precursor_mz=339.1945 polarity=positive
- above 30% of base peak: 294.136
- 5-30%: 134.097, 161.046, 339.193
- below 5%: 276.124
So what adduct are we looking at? [M+NH4]+
Assigned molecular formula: C15H23N5OS
Q: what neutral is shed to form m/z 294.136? C2H7N
Resolved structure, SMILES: CCC(NC(=O)NCc1c(C)nn(CC)c1C)c1nccs1
MS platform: Bruker timsTOF Pro 2
CE: 20 eV
CCS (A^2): 179.5
